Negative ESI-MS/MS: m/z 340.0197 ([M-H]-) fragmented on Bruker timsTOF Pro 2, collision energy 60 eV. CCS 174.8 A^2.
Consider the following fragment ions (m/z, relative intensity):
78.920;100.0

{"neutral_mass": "341.0263", "formula": "C14H16BrNO4", "name": "2-{N-[(3-bromophenyl)methyl]-1-[(2S)-oxolan-2-yl]formamido}acetic acid", "smiles": "O=C(O)CN(Cc1cccc(Br)c1)C(=O)C1CCCO1"}
